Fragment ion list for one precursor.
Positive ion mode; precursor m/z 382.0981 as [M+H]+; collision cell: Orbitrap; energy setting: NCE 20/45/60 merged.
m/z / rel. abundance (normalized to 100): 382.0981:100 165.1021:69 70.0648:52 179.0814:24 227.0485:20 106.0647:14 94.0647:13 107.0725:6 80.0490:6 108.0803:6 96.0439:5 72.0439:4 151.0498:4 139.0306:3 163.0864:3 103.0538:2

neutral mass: 381.0914
precursor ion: C17H21ClN3O3S+
fragments: 227.0485 C9H11N2O3S+, 165.1021 C9H13N2O+, 108.0803 C7H10N+, 107.0725 C7H9N+, 106.0647 C7H8N+, 94.0647 C6H8N+, 80.0490 C5H6N+, 70.0648 C4H8N+
formula: C17H20ClN3O3S
rdbe: 9
groups: lactam, sulfonamide, benzene ring, aryl chloride
name: N-[2-(4-CHLOROPHENYL)ETHYL]-2-METHYL-1-OXO-1H,2H,3H,4H,5H-PYRROLO[1,2-A][1,4]DIAZEPINE-8-SULFONAMIDE
smiles: CN1CCCn2cc(S(=O)(=O)NCCc3ccc(Cl)cc3)cc2C1=O
